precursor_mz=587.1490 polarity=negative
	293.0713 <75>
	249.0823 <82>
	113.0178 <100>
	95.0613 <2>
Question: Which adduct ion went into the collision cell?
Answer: [2M-H]-
Question: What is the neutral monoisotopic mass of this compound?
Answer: 294.0787
Question: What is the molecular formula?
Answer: C12H14N4O3S
Question: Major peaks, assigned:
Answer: 293.0713 C12H13N4O3S-, 249.0823 C11H13N4OS-, 113.0178 C4H5N2S-
Question: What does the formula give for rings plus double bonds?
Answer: 8
Question: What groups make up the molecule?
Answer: carboxylic acid, amide, pyrazole, thiazole
Question: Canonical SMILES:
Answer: Cc1cc(C)n(CC(=O)NCc2nc(C(=O)O)cs2)n1
Question: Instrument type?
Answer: Bruker timsTOF Pro 2
Question: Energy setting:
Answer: 20/40/60 eV combined
Question: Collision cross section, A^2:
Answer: 227.1
